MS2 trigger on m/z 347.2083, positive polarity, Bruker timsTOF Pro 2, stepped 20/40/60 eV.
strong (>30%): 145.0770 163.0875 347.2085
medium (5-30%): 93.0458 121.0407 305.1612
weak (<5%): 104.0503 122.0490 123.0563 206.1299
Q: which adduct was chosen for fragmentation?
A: [M+H]+
Q: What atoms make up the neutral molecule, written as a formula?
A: C18H26N4O3
Q: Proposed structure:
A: CC(C)Nc1ncccc1C(=O)NC1CCN(C2CCOCC2)C1=O
Q: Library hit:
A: N-[1-(oxan-4-yl)-2-oxopyrrolidin-3-yl]-2-[(propan-2-yl)amino]pyridine-3-carboxamide
